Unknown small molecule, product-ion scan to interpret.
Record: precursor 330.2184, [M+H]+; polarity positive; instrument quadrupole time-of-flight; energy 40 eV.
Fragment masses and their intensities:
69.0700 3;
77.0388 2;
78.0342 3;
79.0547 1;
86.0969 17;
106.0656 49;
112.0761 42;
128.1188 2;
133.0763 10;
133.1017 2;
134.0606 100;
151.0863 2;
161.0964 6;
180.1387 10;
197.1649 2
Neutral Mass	329.2103
Formula	C19H27N3O2
Rdbe	8
Groups	amide; pyridine; piperidine
Smiles	CC(C(=O)NC1CCC(C(=O)N2CCCCC2)C1)c1cccnc1
Name	N-[(1S,3R)-3-(piperidine-1-carbonyl)cyclopentyl]-2-(pyridin-3-yl)propanamide
